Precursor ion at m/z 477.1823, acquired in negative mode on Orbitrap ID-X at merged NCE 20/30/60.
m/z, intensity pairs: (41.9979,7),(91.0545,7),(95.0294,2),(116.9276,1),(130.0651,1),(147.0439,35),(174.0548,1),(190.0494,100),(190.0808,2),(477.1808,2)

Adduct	[M-H]-
Neutral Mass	478.1904
Precursor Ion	C27H26FN2O5-
Fragments	190.0494 C10H8NO3-; 147.0439 C9H7O2-; 41.9979 CNO-
Diagnostic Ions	41.9979 = cyanate
Formula	C27H27FN2O5
Rdbe	15
Groups	carboxylic acid; methoxy; urea; benzene ring; aryl fluoride
Smiles	COc1cc2c(cc1OC)C(c1ccc(F)cc1)N(C(=O)NC(Cc1ccccc1)C(=O)O)CC2
